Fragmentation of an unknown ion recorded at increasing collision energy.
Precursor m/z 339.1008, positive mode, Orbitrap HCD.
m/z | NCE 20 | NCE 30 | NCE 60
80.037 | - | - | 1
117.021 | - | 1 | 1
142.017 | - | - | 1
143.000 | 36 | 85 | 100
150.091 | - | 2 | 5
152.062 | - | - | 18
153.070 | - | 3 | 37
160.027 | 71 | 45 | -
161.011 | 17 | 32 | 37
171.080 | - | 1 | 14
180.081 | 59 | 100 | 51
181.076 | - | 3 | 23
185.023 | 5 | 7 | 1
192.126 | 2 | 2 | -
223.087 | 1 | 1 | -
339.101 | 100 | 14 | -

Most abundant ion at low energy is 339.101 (C18H16ClN4O+); at high energy it is 143.000 (C5H4ClN2O+).
Ion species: [M+H]+. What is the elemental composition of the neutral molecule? C18H15ClN4O. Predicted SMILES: Cn1cc(Cl)c(C(=O)NN=Cc2ccc3c4c(cccc24)CC3)n1.
